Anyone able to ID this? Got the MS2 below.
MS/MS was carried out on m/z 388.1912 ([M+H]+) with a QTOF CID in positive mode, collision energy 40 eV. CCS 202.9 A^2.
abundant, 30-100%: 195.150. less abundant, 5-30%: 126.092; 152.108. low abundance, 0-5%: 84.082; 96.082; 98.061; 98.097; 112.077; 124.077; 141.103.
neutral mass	387.1826
fragments	195.150 C11H19N2O+; 152.108 C9H14NO+; 126.092 C7H12NO+
formula	C20H26ClN5O
smiles	Cn1c(CN2CCCC(C(=O)NCC3CC3)C2)nnc1-c1ccc(Cl)cc1
